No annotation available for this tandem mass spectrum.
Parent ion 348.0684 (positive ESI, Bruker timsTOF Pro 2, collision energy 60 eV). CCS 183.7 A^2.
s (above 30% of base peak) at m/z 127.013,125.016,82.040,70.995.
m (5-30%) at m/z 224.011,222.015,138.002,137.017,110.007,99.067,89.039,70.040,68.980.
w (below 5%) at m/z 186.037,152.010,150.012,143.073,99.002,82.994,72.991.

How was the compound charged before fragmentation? [M+H]+
Which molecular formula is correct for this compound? C15H14ClN5OS
Functional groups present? amide; benzene ring; thiazole; aryl chloride
Annotated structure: O=C(Cc1csc(Cc2cccc(Cl)c2)n1)NCc1nnc[nH]1
Give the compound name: 2-{2-[(3-chlorophenyl)methyl]-1,3-thiazol-4-yl}-N-[(4H-1,2,4-triazol-3-yl)methyl]acetamide
